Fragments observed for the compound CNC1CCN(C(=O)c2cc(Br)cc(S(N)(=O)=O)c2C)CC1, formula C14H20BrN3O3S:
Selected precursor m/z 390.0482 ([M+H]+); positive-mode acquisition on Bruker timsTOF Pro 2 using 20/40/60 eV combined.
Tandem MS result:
strong (>30%): 275.9335 390.0490
medium (5-30%): 166.9499 182.9443 194.9444 199.9710 258.9064 359.0077
